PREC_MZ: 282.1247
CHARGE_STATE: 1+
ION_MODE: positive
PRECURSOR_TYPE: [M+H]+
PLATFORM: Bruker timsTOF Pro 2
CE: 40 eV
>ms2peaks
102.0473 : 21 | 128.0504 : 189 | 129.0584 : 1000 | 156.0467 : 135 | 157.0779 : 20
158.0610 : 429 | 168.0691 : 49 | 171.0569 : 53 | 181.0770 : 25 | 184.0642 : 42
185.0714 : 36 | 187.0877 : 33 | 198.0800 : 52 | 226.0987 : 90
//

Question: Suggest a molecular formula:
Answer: C16H15N3O2
Question: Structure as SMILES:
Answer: Cc1cc(CN(C)C(=O)c2cccc3ncccc23)no1
